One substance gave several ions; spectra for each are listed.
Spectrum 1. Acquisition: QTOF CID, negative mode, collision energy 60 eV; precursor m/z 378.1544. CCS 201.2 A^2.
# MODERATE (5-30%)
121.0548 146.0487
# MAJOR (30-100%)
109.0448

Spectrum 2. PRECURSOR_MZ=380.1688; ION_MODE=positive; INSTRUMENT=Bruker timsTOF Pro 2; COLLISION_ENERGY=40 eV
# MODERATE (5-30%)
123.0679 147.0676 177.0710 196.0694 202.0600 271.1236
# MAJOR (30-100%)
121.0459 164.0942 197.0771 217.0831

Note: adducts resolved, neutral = 379.1617 from 378.1544 as [M-H]-, 379.1615 from 380.1688 as [M+H]+.
{"formula": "C21H19F2N5", "fragments": "from the [M+H]+ precursor, 217.0831 C14H11F2+; 197.0771 C14H10F+; 164.0942 C7H10N5+; 147.0676 C7H7N4+; 121.0459 C8H6F+", "smiles": "N(c1nc(C)nc2c1cnn2C)C(Cc1cccc(F)c1)c1cccc(F)c1"}
